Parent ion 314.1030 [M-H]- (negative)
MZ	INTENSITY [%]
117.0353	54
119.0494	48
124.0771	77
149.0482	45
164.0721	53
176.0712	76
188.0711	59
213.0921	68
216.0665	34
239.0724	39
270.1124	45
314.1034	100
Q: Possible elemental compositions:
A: C17H17NO5 (-1.3 ppm), C18H18FNOS (+3.1 ppm), C18H13N5O (-5.5 ppm); 45 CHNOPSFCl formulas within 10 ppm
Q: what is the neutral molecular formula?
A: C17H17NO5
Q: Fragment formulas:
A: 188.0711 C11H10NO2-; 176.0712 C10H10NO2-; 164.0721 C9H10NO2-; 124.0771 C7H10NO-; 117.0353 C8H5O-
Q: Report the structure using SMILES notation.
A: Cc1oc(CN(C)C(=O)C2Cc3ccccc3O2)cc1C(=O)O
Q: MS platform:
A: Bruker timsTOF Pro 2
Q: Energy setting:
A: stepped 20/40/60 eV
Q: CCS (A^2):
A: 273.3
